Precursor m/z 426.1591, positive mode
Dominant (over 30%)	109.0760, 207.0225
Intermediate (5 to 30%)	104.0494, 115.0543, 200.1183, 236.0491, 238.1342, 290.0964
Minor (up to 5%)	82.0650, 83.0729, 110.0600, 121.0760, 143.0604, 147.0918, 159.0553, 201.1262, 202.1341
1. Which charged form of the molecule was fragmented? [M+H]+
2. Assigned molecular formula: C21H23N5O3S
3. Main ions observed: 290.0964 C14H16N3O2S+; 236.0491 C10H10N3O2S+; 207.0225 C9H7N2O2S+; 202.1341 C12H16N3+; 200.1183 C12H14N3+; 143.0604 C9H7N2+; 109.0760 C6H9N2+; 82.0650 C5H8N+
4. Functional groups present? amide, sulfonamide, benzene ring, pyridine, piperidine, pyrazole
5. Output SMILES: Cc1ccc(NC(=O)C2CCCN(S(=O)(=O)c3cnn(-c4ccccc4)c3)C2)nc1
6. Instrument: Orbitrap ID-X
7. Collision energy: NCE 45
